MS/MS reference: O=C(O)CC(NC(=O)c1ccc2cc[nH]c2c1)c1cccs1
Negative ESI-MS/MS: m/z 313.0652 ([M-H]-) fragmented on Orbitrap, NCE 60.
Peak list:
high, 30-100%	41.9981
mid, 5-30%	116.0501; 159.0556
low, 0-5%	141.0453
